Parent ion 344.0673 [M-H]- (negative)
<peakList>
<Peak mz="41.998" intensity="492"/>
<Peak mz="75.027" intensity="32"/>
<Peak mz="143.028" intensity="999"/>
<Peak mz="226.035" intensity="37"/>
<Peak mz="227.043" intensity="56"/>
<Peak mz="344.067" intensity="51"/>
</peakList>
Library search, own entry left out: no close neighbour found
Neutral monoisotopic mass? 345.0759
Molecular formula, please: C14H14F3N3O2S
Identify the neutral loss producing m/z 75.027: C11H6F3N3O2
Putative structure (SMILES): CCCSc1nnc(CNC(=O)c2cccc(C(F)(F)F)c2)o1
Instrument: Orbitrap ID-X
Collision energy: NCE 20%
